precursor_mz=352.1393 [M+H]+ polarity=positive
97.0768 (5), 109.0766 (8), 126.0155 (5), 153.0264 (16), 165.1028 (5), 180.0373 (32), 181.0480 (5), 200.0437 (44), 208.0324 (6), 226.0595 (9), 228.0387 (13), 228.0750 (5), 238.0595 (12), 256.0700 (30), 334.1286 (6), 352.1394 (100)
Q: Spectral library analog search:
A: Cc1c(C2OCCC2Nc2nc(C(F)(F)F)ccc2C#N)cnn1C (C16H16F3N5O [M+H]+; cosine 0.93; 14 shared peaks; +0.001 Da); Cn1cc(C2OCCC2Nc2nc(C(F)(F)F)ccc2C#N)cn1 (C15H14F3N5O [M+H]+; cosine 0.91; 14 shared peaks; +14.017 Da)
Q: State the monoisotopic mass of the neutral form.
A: 351.1307
Q: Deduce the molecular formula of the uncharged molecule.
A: C16H16F3N5O
Q: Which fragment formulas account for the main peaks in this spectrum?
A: 256.0700 C11H9F3N3O+, 238.0595 C11H7F3N3+, 228.0387 C9H5F3N3O+, 226.0595 C10H7F3N3+, 208.0324 C9H4F2N3O+, 200.0437 C8H5F3N3+, 180.0373 C8H4F2N3+, 153.0264 C7H3F2N2+
Q: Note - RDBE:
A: 10
Q: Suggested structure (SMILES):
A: Cc1nn(C)cc1C1OCCC1Nc1nc(C(F)(F)F)ccc1C#N
Q: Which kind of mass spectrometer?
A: Bruker timsTOF Pro 2
Q: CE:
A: stepped 20/40/60 eV
Q: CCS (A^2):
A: 176.0
